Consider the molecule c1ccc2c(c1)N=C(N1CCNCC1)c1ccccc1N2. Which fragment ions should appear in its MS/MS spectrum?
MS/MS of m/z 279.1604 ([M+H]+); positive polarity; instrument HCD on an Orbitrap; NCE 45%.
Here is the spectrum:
mz,Relative
70.0649,23
166.0650,2
192.0684,4
193.0762,100
210.1029,11
219.0922,13
236.1188,53
262.1345,7
279.1615,11
